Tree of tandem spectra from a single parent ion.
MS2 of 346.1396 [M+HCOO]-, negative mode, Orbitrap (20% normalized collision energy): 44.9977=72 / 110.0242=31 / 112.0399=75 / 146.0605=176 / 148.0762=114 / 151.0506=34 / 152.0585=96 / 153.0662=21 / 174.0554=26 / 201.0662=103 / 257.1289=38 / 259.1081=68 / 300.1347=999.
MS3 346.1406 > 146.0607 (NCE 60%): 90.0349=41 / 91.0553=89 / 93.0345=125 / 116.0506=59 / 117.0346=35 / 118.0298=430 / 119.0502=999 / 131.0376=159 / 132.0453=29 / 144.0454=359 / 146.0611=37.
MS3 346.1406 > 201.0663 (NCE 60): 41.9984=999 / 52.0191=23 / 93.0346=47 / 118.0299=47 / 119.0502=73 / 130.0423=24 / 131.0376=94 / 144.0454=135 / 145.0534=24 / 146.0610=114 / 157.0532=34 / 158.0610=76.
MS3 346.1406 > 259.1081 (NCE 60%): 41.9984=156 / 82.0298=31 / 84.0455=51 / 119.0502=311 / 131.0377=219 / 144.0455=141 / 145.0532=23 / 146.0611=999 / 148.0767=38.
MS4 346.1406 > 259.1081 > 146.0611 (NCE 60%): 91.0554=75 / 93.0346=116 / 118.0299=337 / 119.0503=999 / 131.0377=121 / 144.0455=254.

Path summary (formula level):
C17H20N3O5- -(C8H12N2O4)-> C9H8NO-
C17H20N3O5- -(C3H5NO2)-> C14H15N2O3- -(C5H7NO2)-> C9H8NO-
Determine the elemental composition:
C16H19N3O3
Resolved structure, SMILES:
CCc1onc(C)c1NC(=O)N1CCc2ccc(O)cc2C1
